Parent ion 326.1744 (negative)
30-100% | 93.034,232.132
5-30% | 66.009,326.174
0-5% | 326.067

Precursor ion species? [M-H]-. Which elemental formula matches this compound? C16H21N7O. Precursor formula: C16H20N7O-. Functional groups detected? nitrile, benzene ring. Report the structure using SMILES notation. c1(OCCN(C#N)c2nc(NCC)nc(NCC)n2)ccccc1. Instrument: Orbitrap ID-X. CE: 15% (normalized).
